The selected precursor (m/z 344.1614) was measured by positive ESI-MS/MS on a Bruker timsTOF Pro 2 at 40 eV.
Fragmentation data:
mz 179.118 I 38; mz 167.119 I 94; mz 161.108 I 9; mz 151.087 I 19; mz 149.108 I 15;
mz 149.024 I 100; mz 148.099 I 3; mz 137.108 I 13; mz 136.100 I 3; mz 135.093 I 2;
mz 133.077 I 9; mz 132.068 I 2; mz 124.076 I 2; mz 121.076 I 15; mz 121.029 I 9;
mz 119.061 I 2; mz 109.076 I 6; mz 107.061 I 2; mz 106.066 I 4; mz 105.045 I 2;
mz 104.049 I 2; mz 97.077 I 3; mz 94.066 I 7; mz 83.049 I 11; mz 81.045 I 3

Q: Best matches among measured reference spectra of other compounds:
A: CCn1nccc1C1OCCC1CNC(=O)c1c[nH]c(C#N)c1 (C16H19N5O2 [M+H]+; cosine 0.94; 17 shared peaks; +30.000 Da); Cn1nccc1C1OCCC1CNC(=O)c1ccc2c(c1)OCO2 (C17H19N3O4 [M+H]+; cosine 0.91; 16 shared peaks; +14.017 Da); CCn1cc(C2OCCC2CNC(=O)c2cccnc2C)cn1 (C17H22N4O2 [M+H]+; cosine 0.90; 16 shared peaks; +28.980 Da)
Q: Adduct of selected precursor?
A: [M+H]+
Q: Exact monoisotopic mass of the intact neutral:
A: 343.1532
Q: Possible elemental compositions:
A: C10H23ClFN7O3 (+1.8 ppm), C18H21N3O4 (+2.7 ppm), C11H26N3O7P (+9.6 ppm); 51 CHNOPSFCl formulas within 10 ppm
Q: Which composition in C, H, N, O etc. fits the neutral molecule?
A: C18H21N3O4
Q: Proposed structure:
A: CCn1nccc1C1OCCC1CNC(=O)c1cccc(C(=O)O)c1
